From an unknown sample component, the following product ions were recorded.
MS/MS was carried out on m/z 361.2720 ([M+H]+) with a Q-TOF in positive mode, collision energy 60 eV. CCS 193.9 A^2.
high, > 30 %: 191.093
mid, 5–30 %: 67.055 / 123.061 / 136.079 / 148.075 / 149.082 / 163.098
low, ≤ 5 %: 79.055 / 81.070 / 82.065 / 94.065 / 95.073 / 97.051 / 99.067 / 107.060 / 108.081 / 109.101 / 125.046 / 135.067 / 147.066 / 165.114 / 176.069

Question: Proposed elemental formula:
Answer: C19H32N6O
Question: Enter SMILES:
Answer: CC1=C(C(=O)NCC2(N(C)C)CCCCCC2)C(C)n2ncnc2N1C
